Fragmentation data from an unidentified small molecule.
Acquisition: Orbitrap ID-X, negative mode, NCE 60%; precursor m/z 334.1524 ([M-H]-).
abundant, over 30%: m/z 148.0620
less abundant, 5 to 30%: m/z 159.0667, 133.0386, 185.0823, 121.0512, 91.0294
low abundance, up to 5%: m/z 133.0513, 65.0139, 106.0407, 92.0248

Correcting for [M-H]-, the parent compound comes out at 334.1524 + 1.0073 = 335.1597 Da.
Searched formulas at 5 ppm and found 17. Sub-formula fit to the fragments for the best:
C15H21N5O4 +1.0 ppm, 100%
C13H23F2N5OS +1.6 ppm, 82%
C8H18F5N9 -2.6 ppm, 13%
C16H17N9 -3.0 ppm, 100%
Parsimony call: C16H17N9 (-3.0 ppm, RDBE 13) beats C15H21N5O4, which covers the fragments equally but needs more heteroatom kinds.
Key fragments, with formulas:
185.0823 C10H9N4-, loss of C6H7N5
159.0667 C8H7N4-, loss of C8H9N5
148.0620 C6H6N5-, loss of C10H10N4
133.0386 C5H3N5-, loss of C11H13N4
121.0512 C5H5N4-, loss of C11H11N5
Compound: Cn1cnc2c(N3CCN(c4ncnc5cc[nH]c45)CC3)ncnc21; Formula: C16H17N9
